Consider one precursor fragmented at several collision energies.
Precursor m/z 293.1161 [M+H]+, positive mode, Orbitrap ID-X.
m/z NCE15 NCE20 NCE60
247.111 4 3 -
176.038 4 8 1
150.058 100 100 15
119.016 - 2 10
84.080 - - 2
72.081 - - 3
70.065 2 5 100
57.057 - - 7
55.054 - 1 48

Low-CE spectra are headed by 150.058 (C5H12NO2S+); high-CE spectra are headed by 70.065 (C4H8N+).
1. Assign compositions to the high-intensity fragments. 150.058 C5H12NO2S+, 70.065 C4H8N+, 55.054 C4H7+
2. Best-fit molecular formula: C11H20N2O5S
3. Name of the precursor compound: (2R)-2-{[(1,1-dioxo-1lambda6-thiolan-3-yl)(methyl)carbamoyl]amino}-3-methylbutanoic acid
4. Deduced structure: CC(C)C(NC(=O)N(C)C1CCS(=O)(=O)C1)C(=O)O
